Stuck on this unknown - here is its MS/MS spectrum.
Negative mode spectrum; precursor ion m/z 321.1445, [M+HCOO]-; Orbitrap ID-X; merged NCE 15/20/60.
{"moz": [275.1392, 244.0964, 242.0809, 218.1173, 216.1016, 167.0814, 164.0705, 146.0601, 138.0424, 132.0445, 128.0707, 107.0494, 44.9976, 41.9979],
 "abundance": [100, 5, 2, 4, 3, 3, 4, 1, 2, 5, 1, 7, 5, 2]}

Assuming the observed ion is [M+HCOO]-, M is 321.1445 - 44.9982 = 276.1463 Da.
Within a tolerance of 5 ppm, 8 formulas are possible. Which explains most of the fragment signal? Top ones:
C9H21N6O2P -0.2 ppm, 26%
C13H22F2N2S -3.2 ppm, 91%
C15H20N2O3 -4.0 ppm, 99%
The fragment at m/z 132.0445 argues against C13H22F2N2S, since only C15H20N2O3 gives a fit, namely C8H6NO-.
The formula C15H20N2O3 best accounts for the observed fragments, at -4.0 ppm and RDBE 7.
Consistent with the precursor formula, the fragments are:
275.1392 C15H19N2O3-, loss of formic acid from the adduct (CH2O2)
244.0964 C14H14NO3-, loss of C2H7NO2
218.1173 C13H16NO2-, loss of C3H5NO3
132.0445 C8H6NO-, loss of C8H15NO4
107.0494 C7H7O-, loss of C9H14N2O4
Q: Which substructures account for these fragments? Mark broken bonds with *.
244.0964 *C(=O)C1CCCCN1C(=O)c1ccc(C)c(O)c1
218.1173 *C1CCCCN1C(=O)c1ccc(C)c(O)c1
107.0494 *c1ccc(C)c(O)c1
Best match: CNC(=O)C1CCCCN1C(=O)c1ccc(C)c(O)c1 [C15H20N2O3]
